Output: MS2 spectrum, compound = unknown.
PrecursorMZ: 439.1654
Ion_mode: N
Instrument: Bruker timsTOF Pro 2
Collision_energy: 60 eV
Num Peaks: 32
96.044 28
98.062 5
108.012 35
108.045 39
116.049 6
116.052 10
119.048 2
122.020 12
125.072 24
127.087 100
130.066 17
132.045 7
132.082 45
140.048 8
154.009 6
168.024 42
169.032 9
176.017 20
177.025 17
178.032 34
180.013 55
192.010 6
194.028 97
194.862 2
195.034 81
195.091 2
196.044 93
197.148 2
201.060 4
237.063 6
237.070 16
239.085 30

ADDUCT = [M+HCOO]-
NEUTRAL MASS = 394.1675
PRECURSOR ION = C19H27N4O6S-
FRAGMENTS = 196.044 C9H10NO2S-, 194.028 C9H8NO2S-, 180.013 C8H6NO2S-, 132.082 C9H10N-, 127.087 C6H11N2O-
FORMULA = C18H26N4O4S
RDBE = 8
GROUPS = lactam; sulfonamide; urea; benzene ring
SMILES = CN(C)S(=O)(=O)c1cccc2c1CCN(C(=O)NCC1(C)CCC(=O)N1)C2
